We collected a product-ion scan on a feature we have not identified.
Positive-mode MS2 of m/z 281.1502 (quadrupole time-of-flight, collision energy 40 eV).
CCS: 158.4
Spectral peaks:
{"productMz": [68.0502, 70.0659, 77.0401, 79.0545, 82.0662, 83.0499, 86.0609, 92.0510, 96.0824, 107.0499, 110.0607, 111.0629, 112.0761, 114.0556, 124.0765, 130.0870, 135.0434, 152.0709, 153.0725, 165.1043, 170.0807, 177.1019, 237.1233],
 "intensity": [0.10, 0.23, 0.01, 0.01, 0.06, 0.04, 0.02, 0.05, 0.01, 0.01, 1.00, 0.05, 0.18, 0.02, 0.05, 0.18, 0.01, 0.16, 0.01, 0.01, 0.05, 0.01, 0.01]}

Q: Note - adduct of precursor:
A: [M+H]+
Q: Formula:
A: C14H20N2O4
Q: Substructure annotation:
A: carboxylic acid, amide
Q: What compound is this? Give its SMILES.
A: Cc1noc(C)c1CCC(=O)N(CCC(=O)O)C1CC1
